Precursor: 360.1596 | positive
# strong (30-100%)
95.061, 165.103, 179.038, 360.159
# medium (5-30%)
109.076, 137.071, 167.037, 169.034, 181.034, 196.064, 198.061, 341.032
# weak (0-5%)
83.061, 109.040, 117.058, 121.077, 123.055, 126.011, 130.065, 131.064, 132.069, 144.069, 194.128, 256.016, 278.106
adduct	[M+H]+
formula	C18H22ClN5O
rdbe	10
groups	secondary amine, benzene ring, imidazole, pyrazole, aryl chloride
name	(2R,3S)-N-[(5-chloro-1-methyl-1H-1,3-benzodiazol-2-yl)methyl]-2-(1-methyl-1H-pyrazol-4-yl)oxan-3-amine
smiles	Cn1cc(C2OCCCC2NCc2nc3cc(Cl)ccc3n2C)cn1
instrument	Bruker timsTOF Pro 2
collision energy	stepped 20/40/60 eV
ccs	182.1
